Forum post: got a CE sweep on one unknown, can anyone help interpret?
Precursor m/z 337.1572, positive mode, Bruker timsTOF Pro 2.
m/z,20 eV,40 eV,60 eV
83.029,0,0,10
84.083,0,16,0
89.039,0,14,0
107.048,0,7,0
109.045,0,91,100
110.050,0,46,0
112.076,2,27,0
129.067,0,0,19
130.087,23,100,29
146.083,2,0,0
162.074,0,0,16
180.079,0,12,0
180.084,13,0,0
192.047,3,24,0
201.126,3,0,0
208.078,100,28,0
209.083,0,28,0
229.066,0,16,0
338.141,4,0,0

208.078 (C11H11FNO2+) dominates at low energy and 109.045 (C7H6F+) at high energy.
{"adduct": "[M+H]+", "fragments": "208.078 C11H11FNO2+, 192.047 C10H7FNO2+, 180.084 C10H11FNO+, 130.087 C6H12NO2+, 129.067 C5H9N2O2+, 112.076 C6H10NO+, 109.045 C7H6F+, 89.039 C7H5+", "formula": "C17H21FN2O4", "smiles": "c1(CC(=O)N(C)CC(=O)N2CCCC(C(=O)O)C2)cccc(F)c1"}
